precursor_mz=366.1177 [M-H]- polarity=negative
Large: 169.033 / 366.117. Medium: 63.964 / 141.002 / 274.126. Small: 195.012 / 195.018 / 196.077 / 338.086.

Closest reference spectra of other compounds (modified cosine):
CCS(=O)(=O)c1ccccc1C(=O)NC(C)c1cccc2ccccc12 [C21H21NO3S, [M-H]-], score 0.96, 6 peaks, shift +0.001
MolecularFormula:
C21H21NO3S
Fragment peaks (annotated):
196.077 C13H10NO-; 195.012 C9H7O3S-; 169.033 C8H9O2S-; 141.002 C6H5O2S-; 63.964 O2S-
How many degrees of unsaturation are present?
12
Tentative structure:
CCS(=O)(=O)c1ccccc1C(=O)NC(C)c1ccc2ccccc2c1
Which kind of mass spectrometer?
Bruker timsTOF Pro 2
Which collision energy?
20 eV
Collision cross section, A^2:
190.2
